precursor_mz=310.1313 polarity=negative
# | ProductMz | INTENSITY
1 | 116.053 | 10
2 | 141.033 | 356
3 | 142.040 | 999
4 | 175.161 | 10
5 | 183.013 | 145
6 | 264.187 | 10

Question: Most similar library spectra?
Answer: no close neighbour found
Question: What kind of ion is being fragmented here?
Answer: [M-H]-
Question: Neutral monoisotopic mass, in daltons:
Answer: 311.1382
Question: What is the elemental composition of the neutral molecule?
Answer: C16H17N5O2
Question: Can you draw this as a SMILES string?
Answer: c1nc2cc(-c3nc(C4CN5CCCC5CO4)no3)ccc2[nH]1
Question: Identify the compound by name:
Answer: 5-{3-[(3R,8aS)-hexahydro-1H-pyrrolo[2,1-c][1,4]oxazin-3-yl]-1,2,4-oxadiazol-5-yl}-1H-1,3-benzodiazole
Question: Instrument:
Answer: Bruker timsTOF Pro 2
Question: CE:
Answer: 60 eV
Question: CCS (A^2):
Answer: 206.8
